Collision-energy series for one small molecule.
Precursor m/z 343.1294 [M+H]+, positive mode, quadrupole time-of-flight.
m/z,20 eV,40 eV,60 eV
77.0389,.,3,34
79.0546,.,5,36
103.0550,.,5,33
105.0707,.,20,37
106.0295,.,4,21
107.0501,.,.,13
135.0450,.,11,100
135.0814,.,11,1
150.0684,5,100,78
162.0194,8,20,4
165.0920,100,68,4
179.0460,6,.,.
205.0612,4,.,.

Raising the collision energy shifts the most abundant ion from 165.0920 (C10H13O2+) to 135.0450 (C8H7O2+).
Q: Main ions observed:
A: 165.0920 C10H13O2+; 162.0194 C8H4NO3+; 150.0684 C9H10O2+; 135.0814 C9H11O+; 135.0450 C8H7O2+; 107.0501 C7H7O+; 106.0295 C6H4NO+; 105.0707 C8H9+
Q: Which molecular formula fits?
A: C18H18N2O5
Q: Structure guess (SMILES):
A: C(C)(NC(=O)c1ncoc1-c1ccco1)c1cc(OC)ccc1OC
